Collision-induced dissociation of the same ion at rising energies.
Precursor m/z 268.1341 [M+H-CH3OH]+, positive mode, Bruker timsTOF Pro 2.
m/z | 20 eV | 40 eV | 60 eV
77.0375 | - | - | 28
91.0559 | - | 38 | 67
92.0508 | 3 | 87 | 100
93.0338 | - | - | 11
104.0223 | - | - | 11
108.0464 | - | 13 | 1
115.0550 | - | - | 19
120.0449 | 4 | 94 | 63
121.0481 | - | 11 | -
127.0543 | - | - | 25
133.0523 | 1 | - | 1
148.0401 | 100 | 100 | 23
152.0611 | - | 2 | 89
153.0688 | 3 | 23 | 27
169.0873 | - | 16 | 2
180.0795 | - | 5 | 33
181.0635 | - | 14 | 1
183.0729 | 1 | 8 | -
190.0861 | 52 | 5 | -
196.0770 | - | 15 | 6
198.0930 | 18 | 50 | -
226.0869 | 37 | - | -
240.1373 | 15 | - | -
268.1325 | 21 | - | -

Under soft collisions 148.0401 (C8H6NO2+) leads; under hard collisions 92.0508 (C6H6N+) leads.
1. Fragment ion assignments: 240.1373 C16H18NO+, 226.0869 C14H12NO2+, 198.0930 C13H12NO+, 196.0770 C13H10NO+, 190.0861 C11H12NO2+, 180.0795 C13H10N+, 148.0401 C8H6NO2+, 120.0449 C7H6NO+
2. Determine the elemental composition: C18H21NO3
3. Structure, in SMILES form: CCCOc1ccccc1NC(=O)C(OC)c1ccccc1
